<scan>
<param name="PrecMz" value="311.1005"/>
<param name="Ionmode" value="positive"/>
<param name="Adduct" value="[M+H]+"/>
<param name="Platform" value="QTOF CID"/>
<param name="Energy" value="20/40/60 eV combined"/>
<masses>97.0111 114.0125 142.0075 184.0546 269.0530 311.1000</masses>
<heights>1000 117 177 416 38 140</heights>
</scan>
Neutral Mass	310.0922
Precursor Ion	C13H19N4OS2+
Fragments	184.0546 C7H10N3OS+; 142.0075 C4H4N3OS+; 97.0111 C5H5S+
Formula	C13H18N4OS2
Rdbe	7
Groups	amide, thioether, thiophene
Smiles	CN(Cc1cccs1)C(=O)CSc1nncn1C(C)C
Name	N-methyl-2-{[4-(propan-2-yl)-4H-1,2,4-triazol-3-yl]sulfanyl}-N-[(thiophen-2-yl)methyl]acetamide
